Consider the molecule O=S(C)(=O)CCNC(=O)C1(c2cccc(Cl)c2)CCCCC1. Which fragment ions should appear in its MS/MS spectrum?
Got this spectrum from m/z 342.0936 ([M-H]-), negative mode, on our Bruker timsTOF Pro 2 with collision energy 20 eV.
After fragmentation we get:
342.0941=1.00
193.0790=0.73
78.9869=0.40
63.9631=0.05
93.0013=0.03
148.0070=0.03
